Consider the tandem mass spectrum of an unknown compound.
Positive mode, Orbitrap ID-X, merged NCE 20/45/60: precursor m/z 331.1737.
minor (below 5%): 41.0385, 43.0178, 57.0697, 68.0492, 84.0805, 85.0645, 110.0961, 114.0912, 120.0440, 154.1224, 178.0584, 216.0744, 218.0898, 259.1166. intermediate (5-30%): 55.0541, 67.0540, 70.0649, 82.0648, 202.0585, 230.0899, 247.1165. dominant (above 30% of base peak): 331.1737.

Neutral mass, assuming [M+H]+: 331.1737 - 1.0073 = 330.1664 Da.
Mass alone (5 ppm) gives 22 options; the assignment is C15H21F3N4O, error -1.0 ppm, RDBE 6.
Formulas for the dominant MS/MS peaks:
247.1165 C10H14F3N4+, loss of C5H8O
230.0899 C10H11F3N3+, loss of C5H11NO
202.0585 C8H7F3N3+, loss of C7H15NO
82.0648 C5H8N+, loss of C10H14F3N3O
70.0649 C4H8N+, loss of C11H14F3N3O; pyrrolinium (proline/pyrrolidine immonium)
67.0540 C5H7+, loss of C10H15F3N4O
55.0541 C4H7+, loss of C11H15F3N4O
Rough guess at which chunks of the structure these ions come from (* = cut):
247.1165 *N1CCC(Nc2cc(C(F)(F)F)nc(C)n2)C1
230.0899 *CCC(C*)Nc1cc(C(F)(F)F)nc(C)n1
70.0649 *C1CCN(*)C1
Taken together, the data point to 2-methyl-N-[1-(oxan-4-yl)pyrrolidin-3-yl]-6-(trifluoromethyl)pyrimidin-4-amine (C15H21F3N4O; Cc1nc(NC2CCN(C3CCOCC3)C2)cc(C(F)(F)F)n1).
